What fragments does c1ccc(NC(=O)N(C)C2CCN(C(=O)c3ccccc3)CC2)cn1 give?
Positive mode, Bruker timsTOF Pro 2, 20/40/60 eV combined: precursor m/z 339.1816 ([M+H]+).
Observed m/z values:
77.039; 15 "C6H5+"
105.034; 57 "C7H5O+"
121.040; 100 "C6H5N2O+"
188.108; 25 "C12H14NO+"
219.150; 79 "C13H19N2O+"
339.182; 12 "C19H23N4O2+"
Ion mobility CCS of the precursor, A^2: 182.9
